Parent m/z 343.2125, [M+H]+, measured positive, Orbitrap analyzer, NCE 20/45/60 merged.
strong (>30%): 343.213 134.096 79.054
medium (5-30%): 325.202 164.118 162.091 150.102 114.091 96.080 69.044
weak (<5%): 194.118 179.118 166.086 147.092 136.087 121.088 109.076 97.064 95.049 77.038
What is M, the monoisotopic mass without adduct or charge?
342.2056
Best-matching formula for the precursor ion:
C19H27N4O2+
What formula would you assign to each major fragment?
162.091 C10H12NO+, 134.096 C9H12N+, 96.080 C6H10N+, 79.054 C6H7+, 69.044 C3H5N2+
Which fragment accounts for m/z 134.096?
C9H12N+
Which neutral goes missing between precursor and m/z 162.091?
C9H15N3O
Assigned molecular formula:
C19H26N4O2
Unsaturation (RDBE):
9
Functional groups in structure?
amide, alcohol, pyridine, pyrazole
Translate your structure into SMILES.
Cc1cc(CCC(=O)NC2CC(Cn3cccn3)CC2O)cc(C)n1
